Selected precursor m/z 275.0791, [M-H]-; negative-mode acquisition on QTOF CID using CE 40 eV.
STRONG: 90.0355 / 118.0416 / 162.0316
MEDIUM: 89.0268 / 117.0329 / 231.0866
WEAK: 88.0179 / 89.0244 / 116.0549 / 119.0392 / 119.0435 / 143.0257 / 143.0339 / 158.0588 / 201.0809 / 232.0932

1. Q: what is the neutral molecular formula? C12H12N4O4
2. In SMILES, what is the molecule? c1cc2[nH]nnc2cc1C(=O)N1CCOCC1C(=O)O
